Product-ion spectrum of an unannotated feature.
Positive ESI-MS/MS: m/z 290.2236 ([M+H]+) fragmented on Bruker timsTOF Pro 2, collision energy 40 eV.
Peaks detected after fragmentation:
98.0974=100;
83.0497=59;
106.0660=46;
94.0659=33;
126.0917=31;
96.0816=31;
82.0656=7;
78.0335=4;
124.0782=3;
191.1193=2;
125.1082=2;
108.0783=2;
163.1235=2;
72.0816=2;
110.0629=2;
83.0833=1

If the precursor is [M+H]+, then M = 290.2236 - 1.0073 = 289.2163 Da.
10 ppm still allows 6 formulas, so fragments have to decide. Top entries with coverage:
C14H28FN3O2 -0.8 ppm, 62%
C15H32NO2P -2.6 ppm, 61%
C17H27N3O +3.2 ppm, 86%
C10H24FN9 +8.5 ppm, 54%
C14H31N3OS -8.5 ppm, 62%
With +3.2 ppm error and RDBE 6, C17H27N3O fits the fragments better than the alternatives.
MS2 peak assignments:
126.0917 C7H12NO+, loss of C10H16N2
106.0660 C7H8N+, loss of C10H20N2O
98.0974 C6H12N+, loss of C11H16N2O
96.0816 C6H10N+, loss of C11H18N2O
94.0659 C6H8N+, loss of C11H20N2O
83.0497 C5H7O+, loss of C12H21N3
82.0656 C5H8N+, loss of C12H20N2O
Substructures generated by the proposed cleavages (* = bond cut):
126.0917 *C(=O)C1CN(C)CC1C
106.0660 *CCc1ccccn1
98.0974 *C1CN(C)CC1C
96.0816 *C1CN(C)CC1C
Solution: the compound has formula C17H27N3O and SMILES CCCN(CCc1ccccn1)C(=O)C1CN(C)CC1C.
